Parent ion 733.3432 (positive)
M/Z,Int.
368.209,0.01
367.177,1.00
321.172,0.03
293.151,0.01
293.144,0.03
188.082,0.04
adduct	[2M+H]+
formula	C20H22N4O3
precursor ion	C40H45N8O6+
fragments	367.177 C20H23N4O3+; 321.172 C19H21N4O+; 188.082 C10H10N3O+
smiles	Cc1cc(C(=O)Nc2ccc(CC(C)C(=O)O)cc2)c2c(C)nn(C)c2n1
instrument	Bruker timsTOF Pro 2
collision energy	20/40/60 eV combined
ccs	268.5
